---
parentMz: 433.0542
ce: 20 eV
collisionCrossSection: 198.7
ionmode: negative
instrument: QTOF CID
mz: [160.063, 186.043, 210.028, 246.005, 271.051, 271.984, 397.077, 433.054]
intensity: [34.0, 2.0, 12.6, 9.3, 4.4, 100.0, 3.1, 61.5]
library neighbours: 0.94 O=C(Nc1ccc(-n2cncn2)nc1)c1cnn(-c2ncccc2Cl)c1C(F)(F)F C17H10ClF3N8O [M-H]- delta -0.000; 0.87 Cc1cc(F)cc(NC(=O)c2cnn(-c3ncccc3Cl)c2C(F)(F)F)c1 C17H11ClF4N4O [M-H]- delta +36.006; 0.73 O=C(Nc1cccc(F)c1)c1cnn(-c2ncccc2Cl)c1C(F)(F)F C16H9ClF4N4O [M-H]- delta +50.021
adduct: [M-H]-
neutral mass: 434.0618
candidate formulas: C17H10ClF3N8O (-0.8 ppm), C19H13ClF6N2O (-1.3 ppm), C12H22ClF3O9S (-2.4 ppm), C13H12F2N6O9 (-4.4 ppm); 349 CHNOPSFCl formulas within 10 ppm
formula: C17H10ClF3N8O
fragments: 271.984 C10H2ClF3N3O-, 210.028 C9H3F3N3-, 160.063 C7H6N5-
smiles: O=C(Nc1ccc(-n2nccn2)nc1)c1cnn(-c2ncccc2Cl)c1C(F)(F)F
